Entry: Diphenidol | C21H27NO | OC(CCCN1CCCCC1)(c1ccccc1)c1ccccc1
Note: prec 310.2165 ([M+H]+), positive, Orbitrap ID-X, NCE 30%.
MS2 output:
# Peak m/z,relative abundance (%)
91.0539,47
98.0961,5
124.1118,2
129.0696,96
207.1170,8
292.2067,100
